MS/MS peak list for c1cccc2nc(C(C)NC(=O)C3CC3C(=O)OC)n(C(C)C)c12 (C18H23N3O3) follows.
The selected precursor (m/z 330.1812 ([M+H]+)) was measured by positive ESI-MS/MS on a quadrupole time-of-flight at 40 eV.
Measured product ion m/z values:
- <5%: 119.0611,99.0449
- 5-30%: 187.1238,127.0397
- >30%: 145.0769
